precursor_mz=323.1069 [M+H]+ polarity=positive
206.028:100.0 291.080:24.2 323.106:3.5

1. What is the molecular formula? C15H18N2O4S
2. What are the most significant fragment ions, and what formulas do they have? 291.080 C14H15N2O3S+; 206.028 C10H8NO2S+
3. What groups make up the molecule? ester; amide; lactam; methoxy; thioether; benzene ring
4. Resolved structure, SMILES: COC(=O)C(C)CNC(=O)c1ccc2c(c1)NC(=O)C(C)S2
5. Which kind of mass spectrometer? Bruker timsTOF Pro 2
6. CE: 20 eV
7. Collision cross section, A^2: 246.8
